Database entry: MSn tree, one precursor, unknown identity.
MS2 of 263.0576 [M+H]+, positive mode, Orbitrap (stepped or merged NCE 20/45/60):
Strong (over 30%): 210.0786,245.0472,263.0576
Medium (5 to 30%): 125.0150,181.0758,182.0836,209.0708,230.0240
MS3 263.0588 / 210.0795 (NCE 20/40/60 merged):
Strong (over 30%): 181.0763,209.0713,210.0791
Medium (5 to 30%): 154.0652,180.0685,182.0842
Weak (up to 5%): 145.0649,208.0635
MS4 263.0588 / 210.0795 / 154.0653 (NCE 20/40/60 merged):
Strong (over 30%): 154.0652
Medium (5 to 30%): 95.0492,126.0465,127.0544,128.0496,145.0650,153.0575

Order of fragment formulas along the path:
C13H12ClN2O2+, minus ClH2O gives C13H10N2O+
1. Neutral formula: C13H11ClN2O2
2. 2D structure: Cc1c(Cl)cccc1Nc1ncccc1C(=O)O
3. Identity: Clonixin
